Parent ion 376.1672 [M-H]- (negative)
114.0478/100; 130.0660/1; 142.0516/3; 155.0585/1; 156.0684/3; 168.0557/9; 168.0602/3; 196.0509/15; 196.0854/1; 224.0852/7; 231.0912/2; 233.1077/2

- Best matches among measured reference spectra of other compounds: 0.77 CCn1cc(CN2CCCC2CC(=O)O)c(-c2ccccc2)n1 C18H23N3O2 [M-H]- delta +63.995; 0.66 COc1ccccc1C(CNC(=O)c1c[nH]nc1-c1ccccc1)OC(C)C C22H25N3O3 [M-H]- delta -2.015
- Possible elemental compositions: C22H23N3O3 (+1.4 ppm), C14H27N5O5S (+3.1 ppm), C17H24ClN7O (+3.7 ppm), C12H26F3N5O3S (+9.6 ppm); 75 CHNOPSFCl formulas within 10 ppm
- Formula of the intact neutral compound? C22H23N3O3
- Fragment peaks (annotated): 224.0852 C13H10N3O-; 168.0557 C10H6N3-; 142.0516 C6H8NO3-
- Annotation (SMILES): O=C(O)C1(CNCc2cn(Cc3ccccc3)nc2-c2ccccc2)COC1
- Name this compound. 3-({[(1-benzyl-3-phenyl-1H-pyrazol-4-yl)methyl]amino}methyl)oxetane-3-carboxylic acid
- MS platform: Bruker timsTOF Pro 2
- Which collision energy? 60 eV
- Collision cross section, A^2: 196.5
